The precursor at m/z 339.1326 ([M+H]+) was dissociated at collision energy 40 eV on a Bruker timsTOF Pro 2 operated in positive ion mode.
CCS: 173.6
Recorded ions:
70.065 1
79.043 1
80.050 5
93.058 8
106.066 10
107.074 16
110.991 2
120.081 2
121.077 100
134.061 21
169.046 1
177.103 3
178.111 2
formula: C17H17F3N2O2
smiles: CC(Oc1ccccc1C(F)(F)F)C(=O)N(C)Cc1ccncc1
